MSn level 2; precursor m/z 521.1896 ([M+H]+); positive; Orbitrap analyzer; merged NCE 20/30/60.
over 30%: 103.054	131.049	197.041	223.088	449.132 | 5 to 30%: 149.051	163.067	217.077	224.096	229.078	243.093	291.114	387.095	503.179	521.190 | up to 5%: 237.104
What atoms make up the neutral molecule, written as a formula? C26H27F3N2O6. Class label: Organoheterocyclic compounds > Indoles and derivatives > N-alkylindoles. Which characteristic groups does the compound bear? amide; alcohol; benzene ring; indole; aryl fluoride. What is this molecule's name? Tezacaftor. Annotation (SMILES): CC(C)(CO)c1cc2cc(NC(=O)C3(c4ccc5c(c4)OC(F)(F)O5)CC3)c(F)cc2n1CC(O)CO.
